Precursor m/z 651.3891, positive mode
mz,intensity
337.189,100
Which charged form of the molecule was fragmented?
[2M+Na]+
Top-ranked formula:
C19H26N2O2
Fragment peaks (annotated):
337.189 C19H26N2NaO2+
Rings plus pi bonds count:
8
Instrument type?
Bruker timsTOF Pro 2
Collision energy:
60 eV
Collision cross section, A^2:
254.0
